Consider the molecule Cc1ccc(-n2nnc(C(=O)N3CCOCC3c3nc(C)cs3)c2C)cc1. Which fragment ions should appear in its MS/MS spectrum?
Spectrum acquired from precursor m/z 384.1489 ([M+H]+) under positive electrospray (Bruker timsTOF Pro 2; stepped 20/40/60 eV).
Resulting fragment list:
       M/Z  INTENSITY        Ion
================================
    91.055         22      C7H7+
   100.022          4    C4H6NS+
   115.055          6
   117.068          6
   132.081         41
   142.033          9   C6H8NOS+
   143.073         17
   144.081         79
   158.096          6
   171.092          6
   172.076        100
   174.092         20
   199.087          6
   200.084          7
   215.118         13
   229.134          5
   243.124         85 C13H15N4O+
   271.095         31
   272.093          4
   384.149         64 C19H22N5O2S+
